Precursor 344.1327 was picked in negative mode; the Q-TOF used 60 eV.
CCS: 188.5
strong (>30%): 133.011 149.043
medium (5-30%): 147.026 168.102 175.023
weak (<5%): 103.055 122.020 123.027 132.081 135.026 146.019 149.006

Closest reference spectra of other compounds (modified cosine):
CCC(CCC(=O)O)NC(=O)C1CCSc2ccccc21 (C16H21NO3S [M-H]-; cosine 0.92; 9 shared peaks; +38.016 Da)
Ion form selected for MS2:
[M-H]-
State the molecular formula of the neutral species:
C19H23NO3S
Identify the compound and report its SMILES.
O=C(O)C1CCN(C(=O)C2CCSc3ccccc32)C2CCCC12
Record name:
1-(3,4-dihydro-2H-1-benzothiopyran-4-carbonyl)-octahydro-1H-cyclopenta[b]pyridine-4-carboxylic acid
